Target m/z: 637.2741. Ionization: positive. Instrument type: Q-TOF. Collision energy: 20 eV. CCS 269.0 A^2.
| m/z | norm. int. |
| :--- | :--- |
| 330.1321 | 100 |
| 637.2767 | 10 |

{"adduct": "[2M+Na]+", "formula": "C16H21NO5"}
